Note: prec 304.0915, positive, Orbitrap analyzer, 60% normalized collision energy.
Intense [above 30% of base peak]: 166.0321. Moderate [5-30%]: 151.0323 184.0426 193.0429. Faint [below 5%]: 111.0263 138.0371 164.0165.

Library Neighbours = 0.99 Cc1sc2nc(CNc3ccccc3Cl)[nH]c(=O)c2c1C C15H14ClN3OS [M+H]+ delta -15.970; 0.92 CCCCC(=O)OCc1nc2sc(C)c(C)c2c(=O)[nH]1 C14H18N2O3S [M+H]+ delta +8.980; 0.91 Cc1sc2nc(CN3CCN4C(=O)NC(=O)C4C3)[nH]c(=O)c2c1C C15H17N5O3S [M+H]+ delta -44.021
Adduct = [M+H]+
Neutral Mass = 303.0842
Formula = C15H14FN3OS
Precursor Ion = C15H15FN3OS+
Fragments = 193.0429 C9H9N2OS+, 151.0323 C7H7N2S+
Groups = aniline nitrogen; benzene ring; thiophene; pyrimidine; aryl fluoride
Smiles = Cc1sc2nc(CNc3ccc(F)cc3)[nH]c(=O)c2c1C
